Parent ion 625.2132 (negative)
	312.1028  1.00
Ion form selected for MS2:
[2M-H]-
What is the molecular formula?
C13H19N3O4S
Substructure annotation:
carboxylic acid, sulfonamide, pyrrolidine, pyrazole
What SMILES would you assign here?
CC1(C(=O)O)CCCN1S(=O)(=O)c1cnn(C2CCC2)c1
Instrument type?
Bruker timsTOF Pro 2
CE:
20 eV
Collision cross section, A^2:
232.2
